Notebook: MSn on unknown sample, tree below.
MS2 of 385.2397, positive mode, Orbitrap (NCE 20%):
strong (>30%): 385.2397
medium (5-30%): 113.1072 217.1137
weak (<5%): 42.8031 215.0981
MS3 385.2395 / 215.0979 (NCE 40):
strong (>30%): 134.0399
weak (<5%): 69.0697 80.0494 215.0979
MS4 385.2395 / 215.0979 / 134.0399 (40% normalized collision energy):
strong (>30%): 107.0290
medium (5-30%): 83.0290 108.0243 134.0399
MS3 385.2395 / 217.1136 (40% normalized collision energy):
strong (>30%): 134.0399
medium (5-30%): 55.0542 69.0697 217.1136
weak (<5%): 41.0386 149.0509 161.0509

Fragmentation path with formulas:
C22H30FN4O+, minus C9H18N2O gives C13H12FN2+, minus C5H7N gives C8H5FN+
C22H30FN4O+, minus C9H16N2O gives C13H14FN2+
Q: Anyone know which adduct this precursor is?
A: [M+H]+
Q: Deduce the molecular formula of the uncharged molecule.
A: C22H29FN4O
Q: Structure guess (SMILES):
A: CN1CCN(CC#CCOC2CCN(Cc3ccc(C#N)cc3F)CC2)CC1
